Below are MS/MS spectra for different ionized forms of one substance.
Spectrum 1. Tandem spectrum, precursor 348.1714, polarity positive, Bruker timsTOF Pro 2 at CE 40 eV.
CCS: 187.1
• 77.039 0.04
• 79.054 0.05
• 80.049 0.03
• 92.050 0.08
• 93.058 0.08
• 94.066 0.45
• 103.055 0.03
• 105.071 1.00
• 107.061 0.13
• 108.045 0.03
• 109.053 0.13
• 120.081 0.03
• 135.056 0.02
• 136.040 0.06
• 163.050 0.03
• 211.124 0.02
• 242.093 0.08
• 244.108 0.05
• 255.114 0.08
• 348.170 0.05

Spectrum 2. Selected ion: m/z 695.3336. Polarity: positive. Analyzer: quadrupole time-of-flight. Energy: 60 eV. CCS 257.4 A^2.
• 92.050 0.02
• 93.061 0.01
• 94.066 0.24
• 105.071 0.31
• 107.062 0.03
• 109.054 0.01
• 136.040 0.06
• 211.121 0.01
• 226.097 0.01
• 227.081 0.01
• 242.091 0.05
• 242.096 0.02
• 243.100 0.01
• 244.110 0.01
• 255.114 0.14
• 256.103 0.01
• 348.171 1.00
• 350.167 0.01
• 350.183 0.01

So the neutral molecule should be 347.1641 from 348.1714 as [M+H]+, 347.1632 from 695.3336 as [2M+H]+.
Formula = C21H21N3O2
Fragments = from the [2M+H]+ precursor, 348.171 C21H22N3O2+, 255.114 C15H15N2O2+, 136.040 C7H6NO2+, 105.071 C8H9+, 94.066 C6H8N+
Smiles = Cn1ccc(C(=O)N(Cc2cccnc2)Cc2ccccc2C)cc1=O
